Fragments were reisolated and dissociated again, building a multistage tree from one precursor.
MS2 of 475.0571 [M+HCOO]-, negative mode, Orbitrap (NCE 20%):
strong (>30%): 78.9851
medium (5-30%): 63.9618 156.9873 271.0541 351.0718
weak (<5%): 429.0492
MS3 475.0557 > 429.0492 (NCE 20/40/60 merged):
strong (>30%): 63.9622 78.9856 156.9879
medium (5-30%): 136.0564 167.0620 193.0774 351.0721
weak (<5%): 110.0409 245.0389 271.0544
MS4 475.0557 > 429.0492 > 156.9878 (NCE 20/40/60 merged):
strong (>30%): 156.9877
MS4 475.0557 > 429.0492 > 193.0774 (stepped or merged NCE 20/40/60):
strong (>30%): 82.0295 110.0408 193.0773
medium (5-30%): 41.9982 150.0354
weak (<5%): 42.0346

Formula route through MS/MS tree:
C19H21ClFN2O5S2- -(CH2O2)-> C18H19ClFN2O3S2-
1. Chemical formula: C18H20ClFN2O3S2
2. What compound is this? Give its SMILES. CS(=O)(=O)N(CC(=O)NCCSCc1cccc(Cl)c1)c1ccc(F)cc1
